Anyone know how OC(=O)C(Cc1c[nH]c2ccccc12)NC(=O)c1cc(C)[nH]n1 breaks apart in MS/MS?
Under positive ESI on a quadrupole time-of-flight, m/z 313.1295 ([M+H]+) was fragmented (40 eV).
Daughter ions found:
(109.040, 100) [C5H5N2O+] (130.066, 22) [C9H8N+] (249.114, 15) [C15H13N4+] (159.092, 15) [C10H11N2+] (170.061, 13) [C11H8NO+] (146.060, 11) (132.081, 9) [C9H10N+] (118.065, 9) [C8H8N+] (206.085, 8) (142.066, 6) [C10H8N+] (250.099, 5) [C15H12N3O+]
